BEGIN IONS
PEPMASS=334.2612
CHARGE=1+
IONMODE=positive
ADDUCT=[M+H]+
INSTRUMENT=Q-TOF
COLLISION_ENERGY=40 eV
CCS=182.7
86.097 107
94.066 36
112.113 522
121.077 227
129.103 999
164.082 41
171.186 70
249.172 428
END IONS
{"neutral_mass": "333.2529", "candidate_formulas": "C15H32FN5O2 (-0.2 ppm), C16H36N3O2P (-1.8 ppm), C18H31N5O (+3.2 ppm), C17H35NO5 (+7.2 ppm); 7 CHNOPSFCl formulas within 10 ppm", "formula": "C18H31N5O", "groups": "tertiary amine, urea, piperidine, imidazole", "smiles": "CCCN(CCN1CCCCC1)C(=O)NC1CCc2[nH]cnc2C1"}
